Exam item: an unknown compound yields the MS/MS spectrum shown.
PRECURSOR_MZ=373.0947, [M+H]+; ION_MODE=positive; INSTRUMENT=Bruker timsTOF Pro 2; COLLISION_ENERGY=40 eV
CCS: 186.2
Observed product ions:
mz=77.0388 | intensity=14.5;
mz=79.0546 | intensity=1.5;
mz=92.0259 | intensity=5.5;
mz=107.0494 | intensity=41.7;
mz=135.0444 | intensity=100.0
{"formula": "C15H15F3N4O2S", "smiles": "COc1cccc(C(=O)N2CCN(c3nc(C(F)(F)F)ns3)CC2)c1"}
